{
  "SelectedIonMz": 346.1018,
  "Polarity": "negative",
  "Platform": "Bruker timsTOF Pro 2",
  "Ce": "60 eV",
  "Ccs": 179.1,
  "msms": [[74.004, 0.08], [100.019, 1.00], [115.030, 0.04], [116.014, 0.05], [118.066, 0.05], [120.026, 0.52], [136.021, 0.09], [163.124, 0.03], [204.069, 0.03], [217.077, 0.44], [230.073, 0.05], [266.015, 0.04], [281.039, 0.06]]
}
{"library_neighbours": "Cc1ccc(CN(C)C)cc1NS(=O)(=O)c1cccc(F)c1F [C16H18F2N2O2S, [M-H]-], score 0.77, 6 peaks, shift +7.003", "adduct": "[M-H]-", "formula": "C17H18FN3O2S", "smiles": "Cc1ccc(CN(C)C)cc1NS(=O)(=O)c1ccc(C#N)cc1F"}
